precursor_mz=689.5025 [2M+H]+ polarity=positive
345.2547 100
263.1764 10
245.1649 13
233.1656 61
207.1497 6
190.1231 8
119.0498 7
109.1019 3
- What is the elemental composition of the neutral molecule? C21H32N2O2
- Give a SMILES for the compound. CCC(C)NC(=O)c1cccc(CNC2CCOC3(CCCC3)C2)c1
- Give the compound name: N-(butan-2-yl)-3-[({6-oxaspiro[4.5]decan-9-yl}amino)methyl]benzamide
- Which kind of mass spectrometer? Bruker timsTOF Pro 2
- Energy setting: stepped 20/40/60 eV
- Collision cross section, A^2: 272.3
